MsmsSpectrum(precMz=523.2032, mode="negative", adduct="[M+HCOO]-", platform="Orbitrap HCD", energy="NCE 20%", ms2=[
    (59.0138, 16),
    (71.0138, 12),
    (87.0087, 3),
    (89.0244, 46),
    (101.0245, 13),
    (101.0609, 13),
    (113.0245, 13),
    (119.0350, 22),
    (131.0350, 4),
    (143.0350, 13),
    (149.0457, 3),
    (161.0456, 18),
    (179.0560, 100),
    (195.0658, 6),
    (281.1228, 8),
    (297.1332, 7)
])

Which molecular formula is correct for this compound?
C21H34O12
Biosynthetic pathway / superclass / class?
Terpenoids; Monoterpenoids
Name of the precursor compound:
Kanokoside B
Proposed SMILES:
CC(C)CC(=O)OC1OC=C(COC2OC(CO)C(O)C(O)C2O)C2CC(O)C(O)(CO)C12
